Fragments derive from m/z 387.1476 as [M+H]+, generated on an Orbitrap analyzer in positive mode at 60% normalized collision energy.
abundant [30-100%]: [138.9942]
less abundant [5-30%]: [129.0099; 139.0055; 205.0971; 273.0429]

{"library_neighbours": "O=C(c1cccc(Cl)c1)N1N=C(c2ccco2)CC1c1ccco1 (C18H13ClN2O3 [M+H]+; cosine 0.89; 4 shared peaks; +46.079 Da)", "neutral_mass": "386.1397", "candidate_formulas": "C11H26N6O5S2 (-0.7 ppm), C21H23ClN2O3 (+1.6 ppm), C10H24FN8O3PS (-2.7 ppm), C10H21F2N8O4P (+3.1 ppm); 61 CHNOPSFCl formulas within 5 ppm", "formula": "C21H23ClN2O3", "fragments": "273.0429 C14H10ClN2O2+, 205.0971 C11H13N2O2+, 138.9942 C7H4ClO+", "smiles": "CCCN1C(=O)C(C)(C)COc2ccc(NC(=O)c3ccc(Cl)cc3)cc21"}
